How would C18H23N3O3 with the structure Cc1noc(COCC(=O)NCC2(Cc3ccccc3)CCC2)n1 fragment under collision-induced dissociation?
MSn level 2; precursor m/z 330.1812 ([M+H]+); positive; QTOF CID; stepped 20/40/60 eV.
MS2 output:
81.0704 9 C6H9+
91.0548 100 C7H7+
97.0403 17 C4H5N2O+
117.0705 11 C9H9+
127.0507 35 C5H7N2O2+
155.0457 32 C6H7N2O3+
172.0717 19 C6H10N3O3+
330.1816 42 C18H24N3O3+
CCS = 179.1
